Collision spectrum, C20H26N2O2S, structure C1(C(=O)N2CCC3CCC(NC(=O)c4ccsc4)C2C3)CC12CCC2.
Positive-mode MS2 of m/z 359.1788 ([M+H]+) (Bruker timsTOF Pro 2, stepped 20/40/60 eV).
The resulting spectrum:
strong (>30%): 124.1125 251.1216 359.1794
medium (5-30%): 79.0548 81.0704 107.0860 109.0652 110.9904 204.1387 222.0952 232.1699
weak (<5%): 82.0677
